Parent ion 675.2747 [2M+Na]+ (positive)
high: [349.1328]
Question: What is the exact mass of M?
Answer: 326.1431
Question: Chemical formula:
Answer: C19H19FN2O2
Question: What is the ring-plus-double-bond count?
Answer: 11
Question: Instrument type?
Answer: Bruker timsTOF Pro 2
Question: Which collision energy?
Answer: 20 eV
Question: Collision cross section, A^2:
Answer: 249.8
